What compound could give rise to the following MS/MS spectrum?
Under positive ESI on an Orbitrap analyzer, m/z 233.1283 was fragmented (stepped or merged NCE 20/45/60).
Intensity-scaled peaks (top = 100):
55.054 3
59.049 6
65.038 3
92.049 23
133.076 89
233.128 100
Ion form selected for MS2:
[M+H]+
Formula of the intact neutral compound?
C13H16N2O2
Does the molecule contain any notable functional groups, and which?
carboxylic acid, benzene ring, imidazole
Output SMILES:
Cc1nc2ccccc2n1C(C(=O)O)C(C)C
